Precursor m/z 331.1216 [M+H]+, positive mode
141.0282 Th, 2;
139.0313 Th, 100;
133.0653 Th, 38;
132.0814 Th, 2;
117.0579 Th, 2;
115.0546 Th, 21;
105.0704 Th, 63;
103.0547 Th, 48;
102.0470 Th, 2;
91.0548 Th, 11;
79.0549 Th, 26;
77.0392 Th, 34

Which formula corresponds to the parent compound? C18H19ClN2O2. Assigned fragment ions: 139.0313 C8H8Cl+; 105.0704 C8H9+; 103.0547 C8H7+. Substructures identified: alcohol, urea, benzene ring, aryl chloride. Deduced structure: c1c(CNC(=O)NC2c3ccccc3CC2O)ccc(Cl)c1C. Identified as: 1-[(4-chloro-3-methylphenyl)methyl]-3-(2-hydroxy-2,3-dihydro-1H-inden-1-yl)urea. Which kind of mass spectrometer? Bruker timsTOF Pro 2. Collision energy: 60 eV. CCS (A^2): 256.6.
